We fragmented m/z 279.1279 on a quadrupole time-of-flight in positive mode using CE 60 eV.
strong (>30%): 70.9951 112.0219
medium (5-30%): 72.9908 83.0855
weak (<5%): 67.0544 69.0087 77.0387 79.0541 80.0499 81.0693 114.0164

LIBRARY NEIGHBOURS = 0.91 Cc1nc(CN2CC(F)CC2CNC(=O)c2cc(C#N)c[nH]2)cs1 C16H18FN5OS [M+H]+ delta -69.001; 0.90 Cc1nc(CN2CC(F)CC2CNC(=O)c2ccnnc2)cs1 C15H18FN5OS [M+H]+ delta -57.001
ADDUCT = [M+H]+
NEUTRAL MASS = 278.1201
CANDIDATE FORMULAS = C7H17F3N4O4 (+1.6 ppm), C13H18N4OS (+1.8 ppm), C10H16F6N2 (-4.1 ppm); 21 CHNOPSFCl formulas within 10 ppm
FORMULA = C13H18N4OS
FRAGMENTS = 112.0219 C5H6NS+; 83.0855 C6H11+
SMILES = Cc1nc(CNc2nnc(C3CCCCC3)o2)cs1
